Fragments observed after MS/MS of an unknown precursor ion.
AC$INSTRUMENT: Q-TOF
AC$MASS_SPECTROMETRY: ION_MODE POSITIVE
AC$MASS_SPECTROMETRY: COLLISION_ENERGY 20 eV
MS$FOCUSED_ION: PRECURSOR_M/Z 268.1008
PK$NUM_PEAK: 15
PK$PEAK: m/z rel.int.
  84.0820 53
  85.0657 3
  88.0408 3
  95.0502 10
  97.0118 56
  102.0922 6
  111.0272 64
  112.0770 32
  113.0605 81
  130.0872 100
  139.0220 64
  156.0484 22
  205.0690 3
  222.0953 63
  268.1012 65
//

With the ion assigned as [M+H]+, the free molecule has mass 268.1008 - 1.0073 = 267.0935.
16 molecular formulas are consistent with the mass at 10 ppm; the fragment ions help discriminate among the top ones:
C13H17NO3S +2.3 ppm, 100%
C9H16F2N3O2P -4.9 ppm, 90%
C7H18N5O2PS +6.1 ppm, 100%
C10H15F2NO5 +6.3 ppm, 90%
Candidate C13H17NO3S preferred (+2.3 ppm, RDBE 6); candidates such as C7H18N5O2PS achieve the same coverage only with more heteroatom kinds.
Proposed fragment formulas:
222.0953 C12H16NOS+, loss of formic acid (or H2O + CO) (CH2O2)
139.0220 C7H7OS+, loss of C6H11NO2
130.0872 C6H12NO2+, loss of C7H6OS
113.0605 C6H9O2+, loss of C7H9NOS
111.0272 C6H7S+, loss of C7H11NO3
Substructures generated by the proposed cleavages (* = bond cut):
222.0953 *C(C)(NC(=O)CCc1ccsc1)C1CC1
139.0220 *C(=O)CCc1ccsc1
130.0872 *NC(C)(C(=O)O)C1CC1
113.0605 *C(C)(C(=O)O)C1CC1
Matched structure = 2-cyclopropyl-2-[3-(thiophen-3-yl)propanamido]propanoic acid, C13H17NO3S, CC(NC(=O)CCc1ccsc1)(C(=O)O)C1CC1
